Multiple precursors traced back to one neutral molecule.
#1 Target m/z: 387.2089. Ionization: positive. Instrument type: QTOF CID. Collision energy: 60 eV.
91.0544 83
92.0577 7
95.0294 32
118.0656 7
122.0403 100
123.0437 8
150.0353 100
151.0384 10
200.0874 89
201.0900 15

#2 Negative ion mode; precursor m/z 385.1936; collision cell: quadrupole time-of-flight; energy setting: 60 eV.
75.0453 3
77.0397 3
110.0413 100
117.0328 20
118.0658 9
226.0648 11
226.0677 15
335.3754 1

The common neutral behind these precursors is 386.2016 from 387.2089 as [M+H]+, 386.2009 from 385.1936 as [M-H]-.
Top-ranked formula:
C22H27FN2O3
What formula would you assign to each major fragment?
from the [M-H]- precursor, 226.0677 C14H9FNO-; 118.0658 C8H8N-; 117.0328 C8H5O-; 110.0413 C6H5FN-
What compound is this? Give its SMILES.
O=C(Nc1ccc(F)cc1)C(c1ccccc1)N1CCC(OCCCO)CC1
